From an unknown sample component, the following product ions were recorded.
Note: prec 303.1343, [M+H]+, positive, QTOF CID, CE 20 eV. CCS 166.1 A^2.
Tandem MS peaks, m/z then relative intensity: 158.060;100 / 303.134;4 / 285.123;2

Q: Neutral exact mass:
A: 302.1267
Q: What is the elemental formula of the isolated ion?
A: C16H19N2O4+
Q: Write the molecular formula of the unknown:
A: C16H18N2O4
Q: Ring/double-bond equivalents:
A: 9
Q: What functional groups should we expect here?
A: carboxylic acid; amide; benzene ring; indole; morpholine
Q: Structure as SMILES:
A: Cn1cc(C(=O)N2CCOCC2CC(=O)O)c2ccccc21
